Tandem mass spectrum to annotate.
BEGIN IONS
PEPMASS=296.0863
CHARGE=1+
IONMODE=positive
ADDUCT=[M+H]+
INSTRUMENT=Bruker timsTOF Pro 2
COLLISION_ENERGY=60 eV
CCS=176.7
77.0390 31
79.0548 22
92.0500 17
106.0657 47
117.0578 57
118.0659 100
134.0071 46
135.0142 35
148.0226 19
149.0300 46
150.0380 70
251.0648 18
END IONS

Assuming [M+H]+, subtracting the adduct gives 296.0863 - 1.0073 = 295.0790 Da for the neutral.
40 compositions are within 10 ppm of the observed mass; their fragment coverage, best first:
C13H14FN3O2S -0.2 ppm, 100%
C14H18NO2PS -1.9 ppm, 100%
C16H13N3OS +3.7 ppm, 100%
Parsimony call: C16H13N3OS (+3.7 ppm, RDBE 12) beats C13H14FN3O2S, which covers the fragments equally but needs more heteroatom kinds.
My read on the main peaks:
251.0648 C15H11N2S+, loss of formamide (or NH3 + CO) (CH3NO)
92.0500 C6H6N+, loss of C10H8N2OS
79.0548 C6H7+, loss of C10H7N3OS
77.0390 C6H5+, loss of C10H9N3OS; phenyl
Fragment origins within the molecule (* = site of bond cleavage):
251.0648 *c1cccc(-c2nc(-c3cncc(C)c3)cs2)c1
92.0500 *c1cncc(C)c1
79.0548 *c1cccc(*)c1
77.0390 *c1cccc(*)c1
The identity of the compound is Cc1cncc(-c2csc(-c3cccc(C(N)=O)c3)n2)c1, formula C16H13N3OS.
